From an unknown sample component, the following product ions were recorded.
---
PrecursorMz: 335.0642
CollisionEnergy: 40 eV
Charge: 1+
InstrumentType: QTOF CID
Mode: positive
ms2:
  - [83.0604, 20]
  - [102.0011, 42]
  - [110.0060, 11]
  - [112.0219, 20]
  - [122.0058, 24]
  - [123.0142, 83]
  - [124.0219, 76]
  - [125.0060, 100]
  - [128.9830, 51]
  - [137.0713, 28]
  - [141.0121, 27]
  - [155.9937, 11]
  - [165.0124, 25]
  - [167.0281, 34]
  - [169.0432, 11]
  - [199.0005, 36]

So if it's [M+H]+, the molecule itself is 335.0642 - 1.0073 = 334.0569 Da.
Candidate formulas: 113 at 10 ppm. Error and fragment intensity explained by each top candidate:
C11H15FN4O3S2 -0.1 ppm, 100%
C12H19N2O3PS2 -1.6 ppm, 100%
C14H14N4O2S2 +3.3 ppm, 100%
Tied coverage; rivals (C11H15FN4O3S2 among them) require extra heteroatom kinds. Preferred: C14H14N4O2S2, +3.3 ppm, RDBE 10.
Subformula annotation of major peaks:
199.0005 C7H7N2OS2+, loss of C7H8N2O
169.0432 C7H9N2OS+, loss of C7H6N2OS
167.0281 C7H7N2OS+, loss of C7H8N2OS
165.0124 C7H5N2OS+, loss of C7H10N2OS
141.0121 C5H5N2OS+, loss of C9H10N2OS
137.0713 C7H9N2O+, loss of C7H6N2OS2
83.0604 C4H7N2+, loss of C10H8N2O2S2
Identified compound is 2-{[1-(3-cyclopropyl-1,2,4-oxadiazol-5-yl)ethyl]sulfanyl}-5-(3-methylthiophen-2-yl)-1,3,4-oxadiazole; C14H14N4O2S2; S(c1nnc(-c2sccc2C)o1)C(C)c1nc(C2CC2)no1
The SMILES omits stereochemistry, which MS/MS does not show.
